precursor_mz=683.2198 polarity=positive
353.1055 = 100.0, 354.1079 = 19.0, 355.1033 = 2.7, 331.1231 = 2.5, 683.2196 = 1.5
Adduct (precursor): [2M+Na]+. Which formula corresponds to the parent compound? C16H18N4O2S. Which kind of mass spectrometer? Bruker timsTOF Pro 2. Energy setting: 20/40/60 eV combined. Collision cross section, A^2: 261.5.
